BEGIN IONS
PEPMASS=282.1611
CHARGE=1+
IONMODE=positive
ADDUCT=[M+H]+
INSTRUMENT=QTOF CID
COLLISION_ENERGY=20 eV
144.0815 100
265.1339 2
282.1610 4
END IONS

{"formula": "C17H19N3O", "smiles": "N#CC1(C(=O)NCCc2c[nH]c3ccccc23)CCCC1", "name": "1-cyano-N-[2-(1H-indol-3-yl)ethyl]cyclopentane-1-carboxamide"}
